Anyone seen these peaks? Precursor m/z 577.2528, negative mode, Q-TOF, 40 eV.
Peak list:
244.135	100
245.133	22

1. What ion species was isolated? [2M-H]-
2. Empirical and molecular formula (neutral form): C16H19NO4
3. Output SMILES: O=C(O)C1CN(C(=O)CCC2CCCO2)c2ccccc21
4. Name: 1-[3-(oxolan-2-yl)propanoyl]-2,3-dihydro-1H-indole-3-carboxylic acid
